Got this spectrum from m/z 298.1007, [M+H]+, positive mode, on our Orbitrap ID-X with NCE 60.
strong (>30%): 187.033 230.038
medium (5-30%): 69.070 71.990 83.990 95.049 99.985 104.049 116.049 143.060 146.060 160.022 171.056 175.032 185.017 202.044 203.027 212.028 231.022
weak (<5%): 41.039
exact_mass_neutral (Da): 297.0936
Formula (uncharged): C16H15N3OS
Top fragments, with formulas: 230.038 C11H8N3OS+; 212.028 C11H6N3S+; 203.027 C10H7N2OS+; 202.044 C10H8N3S+; 69.070 C5H9+; 41.039 C3H5+
Do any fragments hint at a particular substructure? 69.070 = prenyl cation
Groups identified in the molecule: benzene ring, pyrimidine, prenyl
Propose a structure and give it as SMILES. CC(C)=CCn1cnc2c(-c3ccccc3)nsc2c1=O
